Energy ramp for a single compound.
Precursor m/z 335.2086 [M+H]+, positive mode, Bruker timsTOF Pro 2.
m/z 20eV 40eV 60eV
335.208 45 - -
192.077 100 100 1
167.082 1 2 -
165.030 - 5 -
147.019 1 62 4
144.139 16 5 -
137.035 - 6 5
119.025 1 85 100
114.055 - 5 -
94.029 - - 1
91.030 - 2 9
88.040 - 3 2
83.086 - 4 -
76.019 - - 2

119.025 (C6H3N2O+) becomes the base peak at high energy, while 192.077 (C9H10N3O2+) holds that role at low energy.
{"fragments": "192.077 C9H10N3O2+, 147.019 C7H3N2O2+, 144.139 C8H18NO+, 119.025 C6H3N2O+", "formula": "C17H26N4O3", "name": "N-[2-(dimethylcarbamoyl)pyridin-4-yl]-3-(2-methylpropyl)morpholine-4-carboxamide", "smiles": "CC(C)CC1COCCN1C(=O)Nc1ccnc(C(=O)N(C)C)c1"}
